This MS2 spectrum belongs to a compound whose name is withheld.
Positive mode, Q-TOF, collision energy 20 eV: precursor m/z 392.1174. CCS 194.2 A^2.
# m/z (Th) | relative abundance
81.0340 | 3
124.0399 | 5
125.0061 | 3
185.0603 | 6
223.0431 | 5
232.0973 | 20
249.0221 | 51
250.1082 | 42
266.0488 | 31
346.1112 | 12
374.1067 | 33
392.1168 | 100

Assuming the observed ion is [M+H]+, M is 392.1174 - 1.0073 = 391.1101 Da.
Of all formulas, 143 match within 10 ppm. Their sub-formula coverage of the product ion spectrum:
C20H17N5O2S -0.4 ppm, 100%
C11H19FN9O2PS -0.7 ppm, 100%
C9H17ClF3N9O3 +1.6 ppm, 100%
C17H15F2N5O4 +2.3 ppm, 100%
C19H21NO6S +3.0 ppm, 100%
Fragment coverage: C19H21NO6S equals C20H17N5O2S. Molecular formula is C19H21NO6S (+3.0 ppm, RDBE 10).
Fragment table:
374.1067 C19H20NO5S+, loss of water (H2O)
266.0488 C12H12NO4S+, loss of C7H10O2
250.1082 C13H16NO4+, loss of C6H6O2S
249.0221 C12H9O4S+, loss of C7H13NO2
232.0973 C13H14NO3+, loss of C6H8O3S
Pieces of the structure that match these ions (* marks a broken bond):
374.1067 *C(=O)C1CCC(NC(=O)c2occc2CS(=O)(=O)c2ccccc2)CC1
266.0488 *NC(=O)c1occc1CS(=O)(=O)c1ccccc1
250.1082 *Cc1ccoc1C(=O)NC1CCC(C(=O)O)CC1
249.0221 *C(=O)c1occc1CS(=O)(=O)c1ccccc1
Structure: O=C(NC1CCC(C(=O)O)CC1)c1occc1CS(=O)(=O)c1ccccc1 (C19H21NO6S).
